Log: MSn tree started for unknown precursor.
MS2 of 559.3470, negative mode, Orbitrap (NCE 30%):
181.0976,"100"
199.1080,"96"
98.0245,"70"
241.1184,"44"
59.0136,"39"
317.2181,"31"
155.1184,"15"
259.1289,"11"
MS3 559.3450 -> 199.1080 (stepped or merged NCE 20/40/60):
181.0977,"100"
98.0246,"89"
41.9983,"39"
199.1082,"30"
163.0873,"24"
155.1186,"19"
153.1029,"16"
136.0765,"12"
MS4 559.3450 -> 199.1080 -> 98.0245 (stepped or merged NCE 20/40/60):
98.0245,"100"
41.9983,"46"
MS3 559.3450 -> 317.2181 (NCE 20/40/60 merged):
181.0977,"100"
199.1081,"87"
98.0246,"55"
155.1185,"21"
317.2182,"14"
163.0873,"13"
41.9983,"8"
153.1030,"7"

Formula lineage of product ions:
C25H47N6O8- -(C16H32N4O5)-> C9H15N2O3- -(C5H11NO)-> C4H4NO2-
C25H47N6O8- -(C11H18N2O4)-> C14H29N4O4-
{"adduct": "[M-H]-", "formula": "C25H48N6O8", "np_class": "Fatty acids / Fatty amides", "name": "deferoxamine", "smiles": "CC(=O)N(O)CCCCCNC(=O)CCC(=O)N(O)CCCCCNC(=O)CCC(=O)N(O)CCCCCN"}
